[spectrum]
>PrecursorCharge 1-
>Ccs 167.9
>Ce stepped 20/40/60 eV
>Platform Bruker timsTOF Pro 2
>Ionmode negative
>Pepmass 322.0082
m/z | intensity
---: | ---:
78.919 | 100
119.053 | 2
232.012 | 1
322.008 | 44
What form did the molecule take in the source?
[M-H]-
Formula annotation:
C14H14BrNO3
Give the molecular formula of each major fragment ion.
78.919 Br-
In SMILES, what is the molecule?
COC(CNC(=O)c1coc(Br)c1)c1ccccc1
